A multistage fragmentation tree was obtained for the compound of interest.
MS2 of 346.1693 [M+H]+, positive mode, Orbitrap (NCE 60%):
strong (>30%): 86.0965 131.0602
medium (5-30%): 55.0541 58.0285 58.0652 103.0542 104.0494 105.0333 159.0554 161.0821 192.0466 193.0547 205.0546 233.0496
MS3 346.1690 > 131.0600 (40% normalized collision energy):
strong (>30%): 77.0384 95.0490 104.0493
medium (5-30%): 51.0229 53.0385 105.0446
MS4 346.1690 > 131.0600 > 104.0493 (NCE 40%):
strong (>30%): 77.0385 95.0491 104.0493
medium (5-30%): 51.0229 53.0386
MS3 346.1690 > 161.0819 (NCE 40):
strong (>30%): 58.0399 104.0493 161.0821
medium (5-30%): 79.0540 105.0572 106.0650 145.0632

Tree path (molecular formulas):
C17H24N5OS+ -(C9H15NOS)-> C8H9N4+
Q: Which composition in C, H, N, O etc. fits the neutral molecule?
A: C17H23N5OS
Q: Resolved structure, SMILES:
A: C1CCCC(NC(=O)CSc2nnc(-c3ccccc3)n2N)C1C
